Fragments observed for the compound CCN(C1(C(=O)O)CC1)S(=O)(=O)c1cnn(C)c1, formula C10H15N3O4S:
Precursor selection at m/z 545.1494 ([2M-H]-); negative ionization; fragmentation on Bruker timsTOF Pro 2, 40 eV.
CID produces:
[272.070:100.0] = C10H14N3O4S-
[201.070:25.0]
[200.047:22.5]
[188.050:5.6] = C6H10N3O2S-
[145.006:3.3] = C4H5N2O2S-
[228.080:2.9] = C9H14N3O2S-
